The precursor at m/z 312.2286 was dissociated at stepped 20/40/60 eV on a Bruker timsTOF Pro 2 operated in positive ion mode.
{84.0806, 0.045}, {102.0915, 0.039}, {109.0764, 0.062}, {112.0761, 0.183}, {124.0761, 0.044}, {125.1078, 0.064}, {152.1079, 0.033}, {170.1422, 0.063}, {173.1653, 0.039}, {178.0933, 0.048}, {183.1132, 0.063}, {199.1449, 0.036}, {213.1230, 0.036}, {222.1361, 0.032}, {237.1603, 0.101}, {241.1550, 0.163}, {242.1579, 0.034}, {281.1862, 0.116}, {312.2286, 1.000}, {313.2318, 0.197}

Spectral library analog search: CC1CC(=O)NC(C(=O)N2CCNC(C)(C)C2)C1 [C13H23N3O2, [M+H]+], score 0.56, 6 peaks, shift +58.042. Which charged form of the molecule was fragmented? [M+H]+. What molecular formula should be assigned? C16H29N3O3. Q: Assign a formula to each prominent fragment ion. 281.1862 C15H25N2O3+, 241.1550 C12H21N2O3+, 237.1603 C13H21N2O2+, 125.1078 C7H13N2+, 112.0761 C6H10NO+. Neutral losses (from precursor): CH5N (methylamine) to 281.1862. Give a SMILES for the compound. O=C(N1CCN(CCOC)C(CC)C1)C1(C(=O)NC)CCC1.
